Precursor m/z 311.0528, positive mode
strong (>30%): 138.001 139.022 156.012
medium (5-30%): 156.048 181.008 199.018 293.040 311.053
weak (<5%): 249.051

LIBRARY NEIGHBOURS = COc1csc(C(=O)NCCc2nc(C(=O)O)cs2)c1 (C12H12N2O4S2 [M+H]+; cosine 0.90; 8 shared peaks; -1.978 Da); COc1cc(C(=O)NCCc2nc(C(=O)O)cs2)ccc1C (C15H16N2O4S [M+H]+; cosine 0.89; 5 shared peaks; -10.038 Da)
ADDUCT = [M+H]+
CANDIDATE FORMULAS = C13H11F5OS (+1.4 ppm), C13H14N2O3S2 (+3.0 ppm), C11H3FN10O (-6.5 ppm), C8H14F3O7P (+8.4 ppm), C8H18ClF2N2O2PS (-9.0 ppm); 85 CHNOPSFCl formulas within 10 ppm
FORMULA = C13H14N2O3S2
SMILES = CCc1ccc(C(=O)NCCc2nc(C(=O)O)cs2)s1
INSTRUMENT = Bruker timsTOF Pro 2
COLLISION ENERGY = 20 eV
CCS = 170.3
